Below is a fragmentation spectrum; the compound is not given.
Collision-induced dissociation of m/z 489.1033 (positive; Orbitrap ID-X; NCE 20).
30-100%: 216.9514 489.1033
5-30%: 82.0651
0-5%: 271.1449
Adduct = [M+H]+
Formula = C23H25IN2O2
Name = mAChR-IN-1
Smiles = c1(C2(C3CCN(Cc4ccc(I)cc4)CC3)CCC(=O)NC2=O)ccccc1
